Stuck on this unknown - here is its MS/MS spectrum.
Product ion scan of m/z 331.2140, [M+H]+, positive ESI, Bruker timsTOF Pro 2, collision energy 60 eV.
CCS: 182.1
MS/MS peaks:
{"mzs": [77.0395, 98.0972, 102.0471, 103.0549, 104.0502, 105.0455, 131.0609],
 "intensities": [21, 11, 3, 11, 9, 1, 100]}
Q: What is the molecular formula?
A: C18H26N4O2
Q: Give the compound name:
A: {1-[(1H-indazol-6-yl)methyl]piperidin-2-yl}methyl N-(propan-2-yl)carbamate
Q: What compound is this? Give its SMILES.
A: CC(C)NC(=O)OCC1CCCCN1Cc1ccc2cn[nH]c2c1
